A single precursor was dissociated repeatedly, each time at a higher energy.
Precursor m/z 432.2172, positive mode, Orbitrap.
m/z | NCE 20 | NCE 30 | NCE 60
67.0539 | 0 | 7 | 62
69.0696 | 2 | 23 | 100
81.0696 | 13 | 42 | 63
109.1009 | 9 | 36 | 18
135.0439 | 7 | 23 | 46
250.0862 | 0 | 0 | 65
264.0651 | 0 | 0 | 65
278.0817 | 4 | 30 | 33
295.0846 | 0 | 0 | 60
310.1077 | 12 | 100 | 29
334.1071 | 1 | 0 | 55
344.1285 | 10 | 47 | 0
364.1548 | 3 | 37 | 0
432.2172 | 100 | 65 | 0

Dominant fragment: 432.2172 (C27H30NO4+) at low energy, 69.0696 (C5H9+) at high energy.
Give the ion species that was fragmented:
[M+H-H2O]+
Formula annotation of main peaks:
364.1548 C22H22NO4+; 344.1285 C22H18NO3+; 334.1071 C20H16NO4+; 310.1077 C18H16NO4+; 295.0846 C17H13NO4+; 278.0817 C17H12NO3+; 264.0651 C16H10NO3+; 250.0862 C16H12NO2+
Based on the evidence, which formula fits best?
C27H31NO5
Output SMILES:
COc1ccc(C2(O)c3c(ccc4c3OC(C)(CCC=C(C)C)C=C4)NC(=O)C2OC)cc1
